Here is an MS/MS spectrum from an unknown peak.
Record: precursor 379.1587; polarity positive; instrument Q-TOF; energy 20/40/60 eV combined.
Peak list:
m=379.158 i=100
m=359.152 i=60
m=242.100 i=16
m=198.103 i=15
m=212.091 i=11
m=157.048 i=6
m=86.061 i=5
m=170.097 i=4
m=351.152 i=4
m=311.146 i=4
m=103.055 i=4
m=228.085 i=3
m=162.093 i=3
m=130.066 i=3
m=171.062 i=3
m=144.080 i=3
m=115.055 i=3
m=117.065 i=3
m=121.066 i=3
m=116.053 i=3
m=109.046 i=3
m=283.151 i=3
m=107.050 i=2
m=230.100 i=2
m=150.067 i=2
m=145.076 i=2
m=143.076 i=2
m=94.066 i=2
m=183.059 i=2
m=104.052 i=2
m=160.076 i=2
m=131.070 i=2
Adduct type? [M+H]+
Ion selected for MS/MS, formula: C18H21F2N4O3+
Annotated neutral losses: FH (hydrogen fluoride) to 359.152
Q: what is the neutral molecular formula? C18H20F2N4O3
Annotated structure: O=C(Cn1cc(C2CC2)nn1)N1CCOC(c2cccc(OC(F)F)c2)C1
